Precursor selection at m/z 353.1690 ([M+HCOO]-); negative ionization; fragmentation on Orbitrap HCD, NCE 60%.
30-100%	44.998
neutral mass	308.1712
candidate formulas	C14H23F3N2O2 (-1.2 ppm), C17H22F2N2O (+2.5 ppm), C7H20F4N8O (+3.8 ppm); 11 CHNOPSFCl formulas within 5 ppm
formula	C14H23F3N2O2
smiles	O=C(NCC1CCCC(C(F)(F)F)C1)NCC1CCCO1
